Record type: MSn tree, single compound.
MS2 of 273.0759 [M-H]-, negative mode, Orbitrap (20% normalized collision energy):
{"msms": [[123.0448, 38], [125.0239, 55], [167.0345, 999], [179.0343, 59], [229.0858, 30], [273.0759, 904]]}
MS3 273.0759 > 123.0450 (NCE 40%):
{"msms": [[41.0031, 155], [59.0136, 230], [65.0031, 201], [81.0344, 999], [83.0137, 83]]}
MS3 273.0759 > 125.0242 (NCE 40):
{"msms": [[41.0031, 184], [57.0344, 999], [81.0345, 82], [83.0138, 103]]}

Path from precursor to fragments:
C15H13O5- -(C8H6O3)-> C7H7O2-
C15H13O5- -(C9H8O2)-> C6H5O3-
FORMULA	C15H14O5
CLASS	Linear 1,3-diarylpropanoids / Chalcones and dihydrochalcones
NP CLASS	Shikimates and Phenylpropanoids; Flavonoids; Chalcones
SMILES	O=C(CCc1ccc(O)cc1)c1c(O)cc(O)cc1O
NAME	phloretin
